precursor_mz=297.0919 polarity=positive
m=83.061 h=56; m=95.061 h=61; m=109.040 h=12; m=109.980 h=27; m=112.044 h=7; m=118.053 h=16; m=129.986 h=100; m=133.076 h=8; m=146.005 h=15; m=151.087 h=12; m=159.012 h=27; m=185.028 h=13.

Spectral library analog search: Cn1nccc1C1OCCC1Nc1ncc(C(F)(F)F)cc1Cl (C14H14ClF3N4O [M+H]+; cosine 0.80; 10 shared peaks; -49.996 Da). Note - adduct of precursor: [M+H]+. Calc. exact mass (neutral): 296.0840. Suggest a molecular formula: C13H14ClFN4O. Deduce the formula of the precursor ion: C13H15ClFN4O+. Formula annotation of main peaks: 185.028 C8H7ClFN2+, 159.012 C6H5ClFN2+, 129.986 C5H2ClFN+, 118.053 C7H6N2+, 109.980 C5HClN+, 109.040 C5H5N2O+, 95.061 C5H7N2+, 83.061 C4H7N2+. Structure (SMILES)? Cn1nccc1C1OCCC1Nc1ncc(Cl)cc1F. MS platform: Bruker timsTOF Pro 2. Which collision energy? 60 eV. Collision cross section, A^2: 166.2.
